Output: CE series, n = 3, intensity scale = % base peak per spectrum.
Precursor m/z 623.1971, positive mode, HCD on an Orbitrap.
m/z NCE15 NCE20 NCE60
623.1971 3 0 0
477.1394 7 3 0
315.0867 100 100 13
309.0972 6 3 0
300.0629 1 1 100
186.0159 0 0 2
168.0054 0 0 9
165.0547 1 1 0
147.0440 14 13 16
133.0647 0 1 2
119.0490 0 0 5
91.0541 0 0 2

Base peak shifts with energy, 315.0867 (C17H15O6+) first, then 300.0629 (C16H12O6+) at the top of the ramp.
{"adduct": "[M+H]+", "fragments": "315.0867 C17H15O6+, 300.0629 C16H12O6+, 147.0440 C9H7O2+", "formula": "C29H34O15", "class": "Flavonoids / Flavonoid glycosides", "smiles": "COc1ccc(-c2cc(=O)c3c(O)c(OC)c(OC4OC(CO)C(O)C(O)C4OC4OC(C)C(O)C(O)C4O)cc3o2)cc1"}
